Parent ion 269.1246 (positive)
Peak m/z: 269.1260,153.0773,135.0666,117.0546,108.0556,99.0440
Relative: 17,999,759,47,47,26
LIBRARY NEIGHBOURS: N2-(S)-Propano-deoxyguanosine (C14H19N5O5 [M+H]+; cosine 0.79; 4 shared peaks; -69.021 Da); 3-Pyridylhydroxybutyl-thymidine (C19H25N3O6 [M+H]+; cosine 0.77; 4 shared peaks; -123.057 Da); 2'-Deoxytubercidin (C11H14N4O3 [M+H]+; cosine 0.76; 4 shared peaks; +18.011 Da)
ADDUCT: [M+H]+
NEUTRAL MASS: 268.1172
CANDIDATE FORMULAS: C11H16N4O4 (+0.6 ppm), C11H24O3S2 (+2.4 ppm), C8H17FN4O5 (-3.6 ppm), C12H12N8 (-4.4 ppm), C13H23Cl2F (+4.6 ppm); 7 CHNOPSFCl formulas within 5 ppm
FORMULA: C11H16N4O4
FRAGMENTS: 153.0773 C6H9N4O+; 135.0666 C6H7N4+; 117.0546 C5H9O3+; 108.0556 C5H6N3+
CLASS: Imidazodiazepines
GROUPS: alcohol; imidazole
NAME: pentostatin
SMILES: OCC1OC(n2cnc3c2NC=NCC3O)CC1O
MAIN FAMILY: Streptomycetaceae
INSTRUMENT: Orbitrap ID-X
COLLISION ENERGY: NCE 30
